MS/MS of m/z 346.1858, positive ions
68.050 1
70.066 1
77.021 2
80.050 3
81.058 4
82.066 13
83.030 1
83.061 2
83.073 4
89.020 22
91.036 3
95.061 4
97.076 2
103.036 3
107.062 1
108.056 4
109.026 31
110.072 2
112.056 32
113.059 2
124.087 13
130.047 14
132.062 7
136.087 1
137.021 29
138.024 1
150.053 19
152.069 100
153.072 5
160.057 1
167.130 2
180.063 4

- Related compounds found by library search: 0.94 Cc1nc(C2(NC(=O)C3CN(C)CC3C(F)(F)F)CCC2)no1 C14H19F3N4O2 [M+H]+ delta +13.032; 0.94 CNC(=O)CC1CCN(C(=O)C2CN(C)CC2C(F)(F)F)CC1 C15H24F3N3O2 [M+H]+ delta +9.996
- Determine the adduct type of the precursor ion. [M+H]+
- Provide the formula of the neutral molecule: C15H22F3N5O
- Precursor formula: C15H23F3N5O+
- Peak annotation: 152.069 C6H9F3N+; 112.056 C6H7FN+; 109.026 C4H4F3+
- Precursor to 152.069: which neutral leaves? C9H14N4O
- Canonical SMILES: CN1CC(C(=O)N2CCN(c3cnn(C)c3)CC2)C(C(F)(F)F)C1
- MS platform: Bruker timsTOF Pro 2
- Which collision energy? 60 eV
- CCS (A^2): 181.3
